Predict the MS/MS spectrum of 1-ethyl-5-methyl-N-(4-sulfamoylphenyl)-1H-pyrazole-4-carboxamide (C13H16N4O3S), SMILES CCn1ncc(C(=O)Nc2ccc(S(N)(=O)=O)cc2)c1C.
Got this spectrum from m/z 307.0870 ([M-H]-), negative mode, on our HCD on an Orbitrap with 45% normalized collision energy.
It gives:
above 30% of base peak:
171.0224, 77.9649
5-30%:
78.9727, 197.0016, 109.0765
below 5%:
133.0400, 307.0859, 81.0452, 92.0499, 107.0608
